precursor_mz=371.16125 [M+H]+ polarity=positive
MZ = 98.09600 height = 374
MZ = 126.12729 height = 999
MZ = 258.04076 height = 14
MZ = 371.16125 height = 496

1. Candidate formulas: C21H26N2S2 (+0.6 ppm), C21H18N6O (-0.6 ppm), C15H23ClF4N4 (-2.1 ppm), C10H20F2N8O5 (+4.1 ppm); 42 CHNOPSFCl formulas within 5 ppm
2. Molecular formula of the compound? C21H26N2S2
3. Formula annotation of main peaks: 126.12729 C8H16N+, 98.09600 C6H12N+
4. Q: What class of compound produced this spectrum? Phenothiazines
5. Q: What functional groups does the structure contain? tertiary amine; aniline nitrogen; thioether; benzene ring; piperidine
6. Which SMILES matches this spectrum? CSc1ccc2c(c1)N(CCC1CCCCN1C)c1ccccc1S2
7. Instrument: Orbitrap ID-X
8. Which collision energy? NCE 20%
